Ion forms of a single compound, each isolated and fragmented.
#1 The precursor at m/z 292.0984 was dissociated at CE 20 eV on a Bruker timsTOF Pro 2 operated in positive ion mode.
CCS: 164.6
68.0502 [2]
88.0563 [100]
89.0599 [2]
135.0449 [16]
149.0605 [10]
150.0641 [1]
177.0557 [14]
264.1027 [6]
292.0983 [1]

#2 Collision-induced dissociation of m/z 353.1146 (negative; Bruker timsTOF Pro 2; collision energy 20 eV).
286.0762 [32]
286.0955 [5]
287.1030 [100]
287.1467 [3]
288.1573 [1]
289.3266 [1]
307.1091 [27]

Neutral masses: 308.1177 from 292.0984 as [M+H-NH3]+; 308.1164 from 353.1146 as [M+HCOO]-.
1. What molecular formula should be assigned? C15H17FN2O4
2. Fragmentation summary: from the [M+H-NH3]+ precursor, 264.1027 C14H15FNO3+, 88.0563 C4H7FN+
3. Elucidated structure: NC(=O)C1CC(F)CN1C(=O)CCc1cccc2c1OCO2
